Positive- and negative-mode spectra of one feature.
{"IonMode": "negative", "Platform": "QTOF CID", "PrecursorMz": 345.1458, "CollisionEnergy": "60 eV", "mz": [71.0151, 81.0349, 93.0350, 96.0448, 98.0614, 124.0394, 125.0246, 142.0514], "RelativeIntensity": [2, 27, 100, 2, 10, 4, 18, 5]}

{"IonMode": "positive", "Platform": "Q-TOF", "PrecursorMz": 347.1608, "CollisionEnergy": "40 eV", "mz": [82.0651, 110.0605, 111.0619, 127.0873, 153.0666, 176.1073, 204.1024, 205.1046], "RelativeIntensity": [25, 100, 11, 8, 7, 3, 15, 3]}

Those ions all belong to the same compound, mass 346.1531 from 345.1458 as [M-H]-, 346.1535 from 347.1608 as [M+H]+.
{"formula": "C18H22N2O5", "fragments": "from the [M+H]+ precursor, 204.1024 C12H14NO2+; 153.0666 C7H9N2O2+; 127.0873 C6H11N2O+; 110.0605 C6H8NO+; 82.0651 C5H8N+", "smiles": "O=C(O)C1CCC1C(=O)NC1CC(=O)N(CCOc2ccccc2)C1"}
